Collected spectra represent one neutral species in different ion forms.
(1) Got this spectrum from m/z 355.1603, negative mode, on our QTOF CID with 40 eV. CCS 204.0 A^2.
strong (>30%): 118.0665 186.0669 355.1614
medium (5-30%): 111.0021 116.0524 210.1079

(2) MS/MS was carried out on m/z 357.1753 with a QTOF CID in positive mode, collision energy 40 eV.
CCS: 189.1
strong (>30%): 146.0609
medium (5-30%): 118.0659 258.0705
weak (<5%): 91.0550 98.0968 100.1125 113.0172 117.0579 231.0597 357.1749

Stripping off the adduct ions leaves 356.1676 from 355.1603 as [M-H]-; 356.1680 from 357.1753 as [M+H]+.
Which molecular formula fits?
C19H24N4OS
Identify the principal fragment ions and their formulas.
from the [M-H]- precursor, 210.1079 C10H16N3S-; 118.0665 C8H8N-; 111.0021 C4H3N2S-
Proposed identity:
N-{4-[(3-methylpiperidin-1-yl)methyl]-1,3-thiazol-2-yl}-2-(pyridin-3-yl)cyclopropane-1-carboxamide
Molecular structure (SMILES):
CC1CCCN(Cc2csc(NC(=O)C3CC3c3cccnc3)n2)C1
